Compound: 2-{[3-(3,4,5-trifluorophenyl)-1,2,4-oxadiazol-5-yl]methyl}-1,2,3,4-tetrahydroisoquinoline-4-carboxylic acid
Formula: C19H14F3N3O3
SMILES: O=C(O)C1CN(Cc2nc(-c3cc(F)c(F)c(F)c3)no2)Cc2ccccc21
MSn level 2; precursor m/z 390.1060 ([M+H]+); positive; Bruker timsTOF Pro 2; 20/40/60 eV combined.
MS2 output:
#1 103.055, 6
#2 115.055, 3
#3 117.068, 5
#4 130.066, 8
#5 132.081, 17
#6 144.081, 4
#7 162.092, 8
#8 190.087, 100
#9 390.107, 4
CCS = 190.7
